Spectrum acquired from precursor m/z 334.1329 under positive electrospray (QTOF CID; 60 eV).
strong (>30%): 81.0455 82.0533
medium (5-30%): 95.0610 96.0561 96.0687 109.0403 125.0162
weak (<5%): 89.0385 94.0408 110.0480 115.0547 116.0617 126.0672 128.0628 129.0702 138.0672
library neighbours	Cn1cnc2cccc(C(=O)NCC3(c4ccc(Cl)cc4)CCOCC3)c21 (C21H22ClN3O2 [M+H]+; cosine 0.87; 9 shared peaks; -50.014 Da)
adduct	[M+H]+
formula	C17H20ClN3O2
groups	amide, benzene ring, imidazole, aryl chloride
smiles	Cn1cncc1C(=O)NCC1(c2ccccc2Cl)CCOCC1
